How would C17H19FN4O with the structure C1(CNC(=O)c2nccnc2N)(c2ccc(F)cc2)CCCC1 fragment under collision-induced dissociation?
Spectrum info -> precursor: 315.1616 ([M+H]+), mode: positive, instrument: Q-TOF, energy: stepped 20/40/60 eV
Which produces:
DOMINANT [over 30%]: 315.163 [C17H20FN4O+]	109.046 [C7H6F+]. INTERMEDIATE [5 to 30%]: 139.062 [C5H7N4O+]	122.036 [C5H4N3O+]	95.048	94.041. MINOR [up to 5%]: 135.061 [C9H8F+]	83.030.
